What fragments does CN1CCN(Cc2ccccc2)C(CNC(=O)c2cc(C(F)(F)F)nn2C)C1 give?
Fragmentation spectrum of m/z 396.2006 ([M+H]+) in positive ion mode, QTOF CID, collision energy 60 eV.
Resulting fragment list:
65.039	3	C5H5+
91.055	100	C7H7+
111.092	5	C6H11N2+
177.028	7	C6H4F3N2O+
CCS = 196.0
